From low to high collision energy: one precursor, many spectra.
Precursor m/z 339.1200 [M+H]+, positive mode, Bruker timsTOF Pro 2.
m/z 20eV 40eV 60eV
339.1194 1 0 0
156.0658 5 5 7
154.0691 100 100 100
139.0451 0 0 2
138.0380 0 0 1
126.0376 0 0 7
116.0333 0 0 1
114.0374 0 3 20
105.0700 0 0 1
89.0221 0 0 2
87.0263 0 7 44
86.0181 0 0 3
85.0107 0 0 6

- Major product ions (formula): 154.0691 C8H12NS+, 114.0374 C5H8NS+
- What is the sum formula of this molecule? C16H22N2O2S2
- Elucidated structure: Cc1nc(C(C)(C)NS(=O)(=O)CCc2ccccc2)sc1C
